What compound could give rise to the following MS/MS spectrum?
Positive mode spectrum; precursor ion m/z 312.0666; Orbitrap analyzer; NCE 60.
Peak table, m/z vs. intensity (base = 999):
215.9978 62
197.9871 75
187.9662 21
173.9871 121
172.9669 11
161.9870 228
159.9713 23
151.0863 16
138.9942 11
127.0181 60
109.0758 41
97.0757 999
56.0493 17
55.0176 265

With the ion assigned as [M+H]+, the free molecule has mass 312.0666 - 1.0073 = 311.0593.
35 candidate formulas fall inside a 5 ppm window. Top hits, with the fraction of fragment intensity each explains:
C14H15Cl2N3O +0.3 ppm, 100%
C8H12F2N5O4P -0.6 ppm, 100%
C13H15ClN3O2P +0.9 ppm, 100%
C12H11ClFN5O2 +2.5 ppm, 100%
C11H11FN5O3P +3.1 ppm, 100%
Tied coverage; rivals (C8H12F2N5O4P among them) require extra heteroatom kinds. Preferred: C14H15Cl2N3O, +0.3 ppm, RDBE 8.
Fragment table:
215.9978 C9H8Cl2NO+, loss of C5H8N2
197.9871 C9H6Cl2N+, loss of C5H10N2O
173.9871 C7H6Cl2N+, loss of C7H10N2O
161.9870 C6H6Cl2N+, loss of C8H10N2O
109.0758 C6H9N2+, loss of C8H7Cl2NO
97.0757 C5H9N2+, loss of C9H7Cl2NO
55.0176 C3H3O+, loss of C11H13Cl2N3
Fragments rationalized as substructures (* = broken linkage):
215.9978 *CCC(=O)Nc1cc(Cl)cc(Cl)c1
161.9870 *Nc1cc(Cl)cc(Cl)c1
109.0758 *Cn1nc(C)cc1C
97.0757 *n1nc(C)cc1C
Annotation: Cc1cc(C)n(CCC(=O)Nc2cc(Cl)cc(Cl)c2)n1, C14H15Cl2N3O
